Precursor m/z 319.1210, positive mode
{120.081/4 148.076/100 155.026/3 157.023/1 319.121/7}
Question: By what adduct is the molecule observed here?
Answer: [M+H]+
Question: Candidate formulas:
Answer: C17H19ClN2O2 (+0.7 ppm), C15H23FO2S2 (+4.3 ppm), C15H24ClO3P (-4.5 ppm), C23H14N2 (-6.2 ppm), C10H24ClN2O5P (+8.1 ppm); 61 CHNOPSFCl formulas within 10 ppm
Question: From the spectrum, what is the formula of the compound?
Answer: C17H19ClN2O2
Question: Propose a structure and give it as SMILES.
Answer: COc1cccc(Cl)c1CNC(=O)CCCc1ccccn1
Question: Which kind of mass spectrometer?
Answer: Bruker timsTOF Pro 2
Question: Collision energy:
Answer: 20 eV
Question: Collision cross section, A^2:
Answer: 174.7
